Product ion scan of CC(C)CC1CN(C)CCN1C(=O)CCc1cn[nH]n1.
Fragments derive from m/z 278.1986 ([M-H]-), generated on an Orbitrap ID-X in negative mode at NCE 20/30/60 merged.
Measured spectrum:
41.0028 16 C2HO-
41.9981 4 CNO-
68.0250 4 C2H2N3-
81.0327 3 C3H3N3-
94.0293 10 C5H4NO-
122.0354 100 C5H4N3O-
278.1982 77 C14H24N5O-
